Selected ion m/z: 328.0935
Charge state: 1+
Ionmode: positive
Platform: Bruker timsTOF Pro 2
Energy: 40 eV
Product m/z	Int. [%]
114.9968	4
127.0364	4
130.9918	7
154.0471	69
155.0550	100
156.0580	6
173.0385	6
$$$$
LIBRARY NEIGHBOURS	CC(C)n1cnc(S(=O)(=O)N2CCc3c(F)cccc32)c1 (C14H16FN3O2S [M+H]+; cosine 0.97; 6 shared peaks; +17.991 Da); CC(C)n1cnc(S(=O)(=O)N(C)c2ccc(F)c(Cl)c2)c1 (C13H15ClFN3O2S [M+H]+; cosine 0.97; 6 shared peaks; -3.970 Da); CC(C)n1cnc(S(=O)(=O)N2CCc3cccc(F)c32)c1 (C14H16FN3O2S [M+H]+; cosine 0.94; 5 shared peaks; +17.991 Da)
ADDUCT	[M+H]+
CANDIDATE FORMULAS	C14H15F2N3O2S (+2.8 ppm), C9H16ClF2N7S (+5.4 ppm), C11H19F2N3O2S2 (-7.5 ppm), C13H17N3O5S (-8.2 ppm); 68 CHNOPSFCl formulas within 10 ppm
FORMULA	C14H15F2N3O2S
FRAGMENTS	154.0471 C8H6F2N+, 130.9918 C3H3N2O2S+, 127.0364 C7H5F2+
GROUPS	aniline nitrogen, sulfonamide, benzene ring, imidazole, aryl fluoride
SMILES	S(=O)(=O)(c1cn(C(C)C)cn1)N1CCc2c(F)cc(F)cc21
